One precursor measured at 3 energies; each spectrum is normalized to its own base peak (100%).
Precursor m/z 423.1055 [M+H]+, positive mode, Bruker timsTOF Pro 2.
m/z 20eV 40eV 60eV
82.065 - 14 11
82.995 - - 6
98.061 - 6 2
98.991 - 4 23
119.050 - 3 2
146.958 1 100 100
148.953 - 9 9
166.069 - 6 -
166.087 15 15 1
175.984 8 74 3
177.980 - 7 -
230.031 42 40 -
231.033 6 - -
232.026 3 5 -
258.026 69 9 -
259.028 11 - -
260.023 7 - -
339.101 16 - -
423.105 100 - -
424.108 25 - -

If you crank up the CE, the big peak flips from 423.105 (C19H23N2O5S2+) to 146.958 (C4H3O2S2+).
Fragments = 339.101 C15H19N2O5S+; 258.026 C10H12NO3S2+; 230.031 C9H12NO2S2+; 175.984 C5H6NO2S2+; 166.087 C9H12NO2+; 146.958 C4H3O2S2+; 82.065 C5H8N+
Formula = C19H22N2O5S2
Smiles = O=C(NCC1COc2ccccc2O1)C1CCN(S(=O)(=O)c2cccs2)CC1
